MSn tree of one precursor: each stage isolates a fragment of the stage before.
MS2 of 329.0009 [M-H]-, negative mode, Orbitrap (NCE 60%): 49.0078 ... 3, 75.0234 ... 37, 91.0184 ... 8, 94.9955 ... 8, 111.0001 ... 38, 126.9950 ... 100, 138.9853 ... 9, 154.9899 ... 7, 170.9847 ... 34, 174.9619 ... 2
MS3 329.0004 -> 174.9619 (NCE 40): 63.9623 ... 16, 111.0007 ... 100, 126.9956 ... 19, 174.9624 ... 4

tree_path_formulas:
C12H10ClN2O5S- -(C6H6N2O3)-> C6H4ClO2S-
- Candidate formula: C12H11ClN2O5S
- Molecular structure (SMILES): CCc1oncc1NS(=O)(=O)c1ccc(C(=O)O)c(Cl)c1
